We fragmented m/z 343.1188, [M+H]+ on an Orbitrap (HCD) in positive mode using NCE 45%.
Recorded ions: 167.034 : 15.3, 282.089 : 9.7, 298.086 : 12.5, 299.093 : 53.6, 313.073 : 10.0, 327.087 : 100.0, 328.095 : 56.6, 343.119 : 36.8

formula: C19H18O6
smiles: COc1cc(OC)c2c(=O)cc(-c3ccc(OC)c(OC)c3)oc2c1
name: 5,7,3',4'-Tetramethoxyflavone
reported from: Kaempferia parviflora, Boesenbergia rotunda, among others
